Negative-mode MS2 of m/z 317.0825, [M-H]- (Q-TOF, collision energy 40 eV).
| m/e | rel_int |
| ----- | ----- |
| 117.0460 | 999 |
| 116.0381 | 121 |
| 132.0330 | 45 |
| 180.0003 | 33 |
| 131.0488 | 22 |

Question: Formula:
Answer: C13H14N6O2S
Question: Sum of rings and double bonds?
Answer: 10
Question: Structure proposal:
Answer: c1[nH]c2ncccc2c1S(=O)(=O)NC1CCCn2ncnc21
Question: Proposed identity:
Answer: N-{5H,6H,7H,8H-[1,2,4]triazolo[1,5-a]pyridin-8-yl}-1H-pyrrolo[2,3-b]pyridine-3-sulfonamide
